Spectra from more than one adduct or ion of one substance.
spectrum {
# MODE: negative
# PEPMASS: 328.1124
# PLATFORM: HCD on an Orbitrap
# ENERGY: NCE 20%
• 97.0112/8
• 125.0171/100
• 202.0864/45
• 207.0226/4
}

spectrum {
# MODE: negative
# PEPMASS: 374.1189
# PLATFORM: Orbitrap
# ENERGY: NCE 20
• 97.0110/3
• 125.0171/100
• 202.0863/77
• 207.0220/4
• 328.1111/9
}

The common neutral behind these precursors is 329.1197 from 328.1124 as [M-H]-; 329.1207 from 374.1189 as [M+HCOO]-.
- So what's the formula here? C17H19N3O2S
- Major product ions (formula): from the [M+HCOO]- precursor, 328.1111 C17H18N3O2S-
- SMILES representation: Cc1ccc(NC(=O)CCC(=O)NN=Cc2cccs2)cc1C
